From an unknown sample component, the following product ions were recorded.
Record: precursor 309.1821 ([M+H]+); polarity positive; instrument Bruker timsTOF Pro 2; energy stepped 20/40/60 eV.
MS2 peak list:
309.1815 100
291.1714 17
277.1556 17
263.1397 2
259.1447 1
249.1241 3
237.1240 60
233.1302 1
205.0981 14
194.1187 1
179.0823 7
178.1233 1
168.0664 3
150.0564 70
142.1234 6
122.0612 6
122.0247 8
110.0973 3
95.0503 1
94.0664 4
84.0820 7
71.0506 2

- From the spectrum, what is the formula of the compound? C16H24N2O4
- Connectivity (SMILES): O(C)CC1CN(C(=O)c2coc(C3CCC3)n2)CC(C)(C)O1
